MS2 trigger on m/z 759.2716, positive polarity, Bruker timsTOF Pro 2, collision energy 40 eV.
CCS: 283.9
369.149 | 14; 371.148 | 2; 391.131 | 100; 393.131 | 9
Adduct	[2M+Na]+
Formula	C17H24N2O5S
